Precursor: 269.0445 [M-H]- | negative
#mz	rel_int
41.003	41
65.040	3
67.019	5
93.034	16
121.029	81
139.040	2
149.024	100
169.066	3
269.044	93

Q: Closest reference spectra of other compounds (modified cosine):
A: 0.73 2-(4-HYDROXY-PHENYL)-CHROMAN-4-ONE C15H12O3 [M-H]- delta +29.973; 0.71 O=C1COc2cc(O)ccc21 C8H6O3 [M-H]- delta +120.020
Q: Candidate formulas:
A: C6H9F3N6OS (+2.6 ppm), C15H10O5 (-3.9 ppm), C11H6F4N4 (-4.0 ppm); 19 CHNOPSFCl formulas within 5 ppm
Q: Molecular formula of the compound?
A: C15H10O5
Q: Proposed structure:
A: O=c1cc(-c2ccc(O)c(O)c2O)oc2ccccc12
Q: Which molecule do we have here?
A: 2-D08
Q: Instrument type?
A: Orbitrap ID-X, MSn scans merged into one pseudo-MS2
Q: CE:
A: stepped or merged NCE 20/40/45/60
